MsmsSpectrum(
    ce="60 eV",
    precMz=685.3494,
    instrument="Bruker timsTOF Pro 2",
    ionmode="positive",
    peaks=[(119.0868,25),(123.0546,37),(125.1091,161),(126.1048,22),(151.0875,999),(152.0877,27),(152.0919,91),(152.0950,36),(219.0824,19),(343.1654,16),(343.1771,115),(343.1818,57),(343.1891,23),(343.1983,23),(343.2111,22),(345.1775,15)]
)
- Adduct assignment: [2M+H]+
- Chemical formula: C15H26N4O3S
- Parent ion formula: C30H53N8O6S2+
- Give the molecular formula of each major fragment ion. 151.0875 C8H11N2O+, 125.1091 C7H13N2+, 123.0546 C6H7N2O+
- Which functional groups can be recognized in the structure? amide, sulfonamide, piperidine, pyrazole
- Please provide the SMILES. CCn1nc(C)c(C(=O)NCC2CCN(S(C)(=O)=O)CC2)c1C
